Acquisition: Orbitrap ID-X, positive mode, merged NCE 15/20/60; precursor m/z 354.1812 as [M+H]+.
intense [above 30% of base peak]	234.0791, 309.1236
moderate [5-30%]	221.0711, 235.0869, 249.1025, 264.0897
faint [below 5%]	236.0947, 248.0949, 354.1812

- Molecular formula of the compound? C20H23N3O3
- Give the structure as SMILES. c1nccc2c(-c3cc(OC)c(CN(C)C)c(OC)c3)cn(C)c(=O)c12
